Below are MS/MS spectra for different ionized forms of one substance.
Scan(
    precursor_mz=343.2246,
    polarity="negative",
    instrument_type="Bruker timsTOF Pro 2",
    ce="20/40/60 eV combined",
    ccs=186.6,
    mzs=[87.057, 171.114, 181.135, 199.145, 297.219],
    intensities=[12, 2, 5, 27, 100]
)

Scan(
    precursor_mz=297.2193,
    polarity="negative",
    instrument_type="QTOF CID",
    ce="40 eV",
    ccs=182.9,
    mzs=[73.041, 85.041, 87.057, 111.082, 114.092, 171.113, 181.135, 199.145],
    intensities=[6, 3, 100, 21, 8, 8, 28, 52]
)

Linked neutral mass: 298.2264 from 343.2246 as [M+HCOO]-, 298.2266 from 297.2193 as [M-H]-
Determine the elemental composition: C16H30N2O3. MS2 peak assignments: from the [M+HCOO]- precursor, 297.219 C16H29N2O3-, 199.145 C10H19N2O2-, 181.135 C10H17N2O-, 87.057 C3H7N2O-. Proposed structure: CC(C)CCC(=O)NCC(=O)NCC1(O)CCCCCC1.
